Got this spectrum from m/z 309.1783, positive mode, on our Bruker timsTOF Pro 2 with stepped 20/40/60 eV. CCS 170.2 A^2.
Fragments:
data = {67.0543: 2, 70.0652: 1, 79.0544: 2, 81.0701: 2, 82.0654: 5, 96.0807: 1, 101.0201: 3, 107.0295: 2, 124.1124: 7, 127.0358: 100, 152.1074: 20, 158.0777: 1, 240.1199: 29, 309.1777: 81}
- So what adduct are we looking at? [M+H]+
- What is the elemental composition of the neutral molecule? C17H22F2N2O
- Putative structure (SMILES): CN(Cc1ccc(F)cc1F)C(=O)C1CCCNC1C1CC1
